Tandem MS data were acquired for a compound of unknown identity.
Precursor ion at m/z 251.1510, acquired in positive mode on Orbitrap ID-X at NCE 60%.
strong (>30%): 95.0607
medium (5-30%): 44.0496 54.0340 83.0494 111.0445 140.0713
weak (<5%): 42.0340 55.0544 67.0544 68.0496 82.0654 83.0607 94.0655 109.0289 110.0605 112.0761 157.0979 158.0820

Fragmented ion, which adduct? [M+H]+. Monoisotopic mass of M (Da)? 250.1430. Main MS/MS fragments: 111.0445 C6H7O2+; 95.0607 C5H7N2+; 83.0494 C5H7O+. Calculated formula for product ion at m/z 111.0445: C6H7O2+. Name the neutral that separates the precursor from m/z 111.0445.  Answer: C6H12N4. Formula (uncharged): C12H18N4O2. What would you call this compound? rac-(3aR,6aR)-N-[(5-methyl-1H-imidazol-4-yl)methyl]-hexahydro-1H-furo[3,4-c]pyrrole-3a-carboxamide. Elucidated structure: Cc1[nH]cnc1CNC(=O)C12CNCC1COC2.
